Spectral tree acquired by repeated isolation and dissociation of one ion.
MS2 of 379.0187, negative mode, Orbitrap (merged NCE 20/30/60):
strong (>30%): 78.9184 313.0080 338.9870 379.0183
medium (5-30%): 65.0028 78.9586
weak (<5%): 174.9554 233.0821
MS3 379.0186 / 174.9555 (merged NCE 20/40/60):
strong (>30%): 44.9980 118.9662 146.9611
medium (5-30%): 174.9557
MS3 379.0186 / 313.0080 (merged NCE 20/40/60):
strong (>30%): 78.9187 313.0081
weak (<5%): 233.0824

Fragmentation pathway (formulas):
C18H12BrN4O-, minus C4H2O gives C14H10BrN4-
Q: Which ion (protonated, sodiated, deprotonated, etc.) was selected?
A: [M-H]-
Q: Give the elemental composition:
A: C18H13BrN4O
Q: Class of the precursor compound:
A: Benzodiazines
Q: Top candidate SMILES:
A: CC#CC(=O)Nc1ccc2ncnc(Nc3cccc(Br)c3)c2c1
